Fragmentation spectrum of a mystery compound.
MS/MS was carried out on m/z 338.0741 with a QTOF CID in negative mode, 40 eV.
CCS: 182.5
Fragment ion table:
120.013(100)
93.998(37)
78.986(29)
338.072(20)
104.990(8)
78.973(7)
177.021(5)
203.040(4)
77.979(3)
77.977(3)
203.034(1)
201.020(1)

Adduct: [M-H]-
Precursor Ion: C15H17ClN3O2S-
Fragments: 120.013 C3H6NO2S-; 104.990 C2H3NO2S-; 93.998 CH4NO2S-; 78.986 CH3O2S-; 78.973 HNO2S-
Formula: C15H18ClN3O2S
Rdbe: 8
Groups: aniline nitrogen, sulfonamide, benzene ring, pyridine, piperidine, aryl chloride
Smiles: CS(=O)(=O)NC1CCN(c2ccnc3cc(Cl)ccc23)CC1
